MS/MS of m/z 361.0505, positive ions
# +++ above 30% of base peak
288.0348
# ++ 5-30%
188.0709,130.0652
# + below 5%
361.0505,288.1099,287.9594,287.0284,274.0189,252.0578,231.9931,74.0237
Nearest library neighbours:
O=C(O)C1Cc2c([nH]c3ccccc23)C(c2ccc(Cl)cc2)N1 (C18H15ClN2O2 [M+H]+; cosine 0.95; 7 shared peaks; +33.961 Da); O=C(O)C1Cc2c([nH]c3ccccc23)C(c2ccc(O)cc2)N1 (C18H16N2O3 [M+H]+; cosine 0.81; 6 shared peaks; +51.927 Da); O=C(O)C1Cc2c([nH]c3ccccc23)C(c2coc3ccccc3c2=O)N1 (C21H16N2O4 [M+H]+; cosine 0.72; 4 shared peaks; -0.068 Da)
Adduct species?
[M+H]+
Write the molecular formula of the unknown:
C18H14Cl2N2O2
Molecular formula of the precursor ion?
C18H15Cl2N2O2+
Determine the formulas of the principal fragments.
288.0348 C16H12Cl2N+; 188.0709 C11H10NO2+; 130.0652 C9H8N+
Structural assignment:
c1(Cl)cc(Cl)ccc1C1NC(C(=O)O)Cc2c1[nH]c1ccccc21
Substance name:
GNF-Pf-4188
Which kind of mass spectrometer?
Orbitrap ID-X
CE:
NCE 20
